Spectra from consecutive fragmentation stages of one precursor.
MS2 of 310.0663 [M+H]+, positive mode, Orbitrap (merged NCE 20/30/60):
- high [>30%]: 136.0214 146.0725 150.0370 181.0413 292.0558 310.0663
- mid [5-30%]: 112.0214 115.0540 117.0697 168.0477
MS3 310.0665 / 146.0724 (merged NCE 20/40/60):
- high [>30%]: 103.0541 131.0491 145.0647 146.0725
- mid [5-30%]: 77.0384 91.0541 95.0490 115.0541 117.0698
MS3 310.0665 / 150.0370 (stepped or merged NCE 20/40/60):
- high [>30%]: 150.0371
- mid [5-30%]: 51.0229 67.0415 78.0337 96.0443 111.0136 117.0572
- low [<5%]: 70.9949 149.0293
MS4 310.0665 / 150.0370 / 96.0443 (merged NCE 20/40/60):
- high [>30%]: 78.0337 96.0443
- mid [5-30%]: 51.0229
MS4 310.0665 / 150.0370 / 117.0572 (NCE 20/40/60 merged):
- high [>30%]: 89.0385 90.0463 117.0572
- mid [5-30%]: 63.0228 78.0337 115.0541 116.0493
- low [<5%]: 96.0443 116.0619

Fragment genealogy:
C15H17ClNO2S+, minus C7H9ClO2 gives C8H8NS+, minus HS gives C8H7N+
Formula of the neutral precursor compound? C15H16ClNO2S. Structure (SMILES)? Cc1cc(OCC(O)CSc2ccccn2)ccc1Cl.
